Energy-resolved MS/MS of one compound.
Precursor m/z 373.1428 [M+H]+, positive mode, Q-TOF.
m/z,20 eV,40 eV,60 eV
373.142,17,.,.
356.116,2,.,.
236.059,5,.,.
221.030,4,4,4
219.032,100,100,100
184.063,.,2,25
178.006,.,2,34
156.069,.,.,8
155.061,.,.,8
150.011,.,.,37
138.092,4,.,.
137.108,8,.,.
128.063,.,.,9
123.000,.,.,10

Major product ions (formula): 219.032 C11H8ClN2O+. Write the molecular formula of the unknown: C19H21ClN4O2. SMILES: Cn1cc(C(=O)NC2CCC(=O)NC2C2CC2)c(-c2ccccc2Cl)n1.
